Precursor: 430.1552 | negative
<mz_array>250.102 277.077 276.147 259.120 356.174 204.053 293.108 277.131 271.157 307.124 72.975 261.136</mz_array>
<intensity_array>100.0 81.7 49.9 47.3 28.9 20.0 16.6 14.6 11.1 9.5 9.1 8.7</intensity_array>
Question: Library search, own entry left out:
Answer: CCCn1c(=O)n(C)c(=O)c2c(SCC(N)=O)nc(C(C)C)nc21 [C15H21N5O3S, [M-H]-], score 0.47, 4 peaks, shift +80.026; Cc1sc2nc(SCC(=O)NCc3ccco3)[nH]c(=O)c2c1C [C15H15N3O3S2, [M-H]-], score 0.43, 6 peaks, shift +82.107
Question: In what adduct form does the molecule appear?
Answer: [M-H]-
Question: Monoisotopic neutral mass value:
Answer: 431.1627
Question: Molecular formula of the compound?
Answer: C20H25N5O4S
Question: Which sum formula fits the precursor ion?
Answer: C20H24N5O4S-
Question: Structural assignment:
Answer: Cn1c(=O)c2c(SCC(=O)NCc3ccco3)nc(CC(C)(C)C)nc2n(C)c1=O
Question: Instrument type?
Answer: Orbitrap ID-X
Question: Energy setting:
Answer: 60% (normalized)
